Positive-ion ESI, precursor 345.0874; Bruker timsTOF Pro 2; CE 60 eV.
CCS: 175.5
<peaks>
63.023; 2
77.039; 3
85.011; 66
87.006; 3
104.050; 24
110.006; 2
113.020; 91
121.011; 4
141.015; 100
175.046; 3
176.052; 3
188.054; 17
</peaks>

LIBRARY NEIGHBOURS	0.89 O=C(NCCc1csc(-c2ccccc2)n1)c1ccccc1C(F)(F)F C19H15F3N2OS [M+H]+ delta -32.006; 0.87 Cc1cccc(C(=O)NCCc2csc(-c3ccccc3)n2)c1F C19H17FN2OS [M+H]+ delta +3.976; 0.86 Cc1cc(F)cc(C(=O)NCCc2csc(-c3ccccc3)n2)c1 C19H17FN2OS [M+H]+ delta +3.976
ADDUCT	[M+H]+
NEUTRAL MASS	344.0795
CANDIDATE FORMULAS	C20H18ClFS (-0.2 ppm), C20H12N2O4 (+1.2 ppm), C18H14F2N2OS (+1.8 ppm), C13H9F5N6 (-2.2 ppm); 107 CHNOPSFCl formulas within 10 ppm
FORMULA	C18H14F2N2OS
RDBE	12
SMILES	O=C(NCCc1csc(-c2ccccc2)n1)c1cccc(F)c1F
